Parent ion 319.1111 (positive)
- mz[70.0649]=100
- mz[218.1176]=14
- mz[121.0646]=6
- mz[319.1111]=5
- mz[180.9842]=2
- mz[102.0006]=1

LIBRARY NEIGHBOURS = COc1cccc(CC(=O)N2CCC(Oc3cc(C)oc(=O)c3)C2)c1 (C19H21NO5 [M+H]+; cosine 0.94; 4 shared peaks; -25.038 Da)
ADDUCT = [M+H]+
NEUTRAL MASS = 318.1038
FORMULA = C16H18N2O3S
GROUPS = amide; methoxy; benzene ring; pyrrolidine; thiazole
SMILES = COc1ccccc1CC(=O)N1CCC(Oc2nccs2)C1
INSTRUMENT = Orbitrap ID-X
COLLISION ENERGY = NCE 20%
